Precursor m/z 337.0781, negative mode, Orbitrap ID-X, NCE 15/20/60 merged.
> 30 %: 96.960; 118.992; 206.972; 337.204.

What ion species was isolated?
[M+Cl]-
Neutral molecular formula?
C16H18N2O2S
Top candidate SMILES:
O=C(Nc1cccc(OCc2cscn2)c1)C1CCCC1
